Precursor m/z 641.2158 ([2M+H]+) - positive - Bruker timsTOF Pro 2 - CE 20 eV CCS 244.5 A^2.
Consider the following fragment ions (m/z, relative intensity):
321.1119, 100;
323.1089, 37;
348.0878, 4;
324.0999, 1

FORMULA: C15H17ClN4O2
PRECURSOR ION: C30H35Cl2N8O4+
